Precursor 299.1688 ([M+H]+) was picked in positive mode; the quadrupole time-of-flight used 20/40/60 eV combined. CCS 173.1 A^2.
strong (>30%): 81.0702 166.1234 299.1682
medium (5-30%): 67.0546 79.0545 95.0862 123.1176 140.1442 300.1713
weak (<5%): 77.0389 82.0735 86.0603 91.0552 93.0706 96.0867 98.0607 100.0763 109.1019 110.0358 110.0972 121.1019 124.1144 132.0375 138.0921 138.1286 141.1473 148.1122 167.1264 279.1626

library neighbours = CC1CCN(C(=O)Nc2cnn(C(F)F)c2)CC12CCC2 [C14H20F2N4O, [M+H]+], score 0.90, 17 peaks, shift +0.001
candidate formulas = C9H18N10O2 (+0.3 ppm), C14H20F2N4O (+3.4 ppm), C16H26O3S (+4.2 ppm), C17H19FN4 (+7.2 ppm), C11H24F2N4OS (-7.9 ppm); 22 CHNOPSFCl formulas within 10 ppm
formula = C14H20F2N4O
fragments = 166.1234 C10H16NO+, 140.1442 C9H18N+, 123.1176 C9H15+, 95.0862 C7H11+, 81.0702 C6H9+, 79.0545 C6H7+, 67.0546 C5H7+
smiles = O=C(Nc1cnn(C(F)F)c1)N1CCC2(CCCC2)CC1
name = N-[1-(difluoromethyl)-1H-pyrazol-4-yl]-8-azaspiro[4.5]decane-8-carboxamide
